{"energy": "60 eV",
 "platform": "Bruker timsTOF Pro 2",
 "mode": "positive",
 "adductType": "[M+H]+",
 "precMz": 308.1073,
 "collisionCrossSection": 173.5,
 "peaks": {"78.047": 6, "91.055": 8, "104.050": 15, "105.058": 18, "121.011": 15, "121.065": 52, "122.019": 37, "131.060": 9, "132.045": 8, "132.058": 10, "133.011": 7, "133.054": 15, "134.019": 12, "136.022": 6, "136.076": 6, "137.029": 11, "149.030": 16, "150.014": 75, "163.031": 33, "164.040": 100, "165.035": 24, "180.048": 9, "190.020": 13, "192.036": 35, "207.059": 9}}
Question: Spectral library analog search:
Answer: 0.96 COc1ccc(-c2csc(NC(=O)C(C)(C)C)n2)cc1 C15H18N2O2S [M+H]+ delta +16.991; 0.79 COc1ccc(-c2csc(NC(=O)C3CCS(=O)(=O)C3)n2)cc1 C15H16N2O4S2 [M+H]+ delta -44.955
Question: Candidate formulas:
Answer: C9H20F3N3OS2 (+0.1 ppm), C9H12F3N7O2 (-1.4 ppm), C14H17N3O3S (+3.1 ppm); 48 CHNOPSFCl formulas within 10 ppm
Question: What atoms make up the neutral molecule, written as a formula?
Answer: C14H17N3O3S
Question: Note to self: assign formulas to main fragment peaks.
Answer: 192.036 C9H8N2OS+, 190.020 C9H6N2OS+, 163.031 C8H7N2S+, 150.014 C6H4N3S+, 149.030 C8H7NS+
Question: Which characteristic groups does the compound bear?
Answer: alcohol, methoxy, urea, benzene ring, thiazole
Question: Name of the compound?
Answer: 3-(1-hydroxypropan-2-yl)-1-[4-(4-methoxyphenyl)-1,3-thiazol-2-yl]urea
Question: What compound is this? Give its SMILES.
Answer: COc1ccc(-c2csc(NC(=O)NC(C)CO)n2)cc1
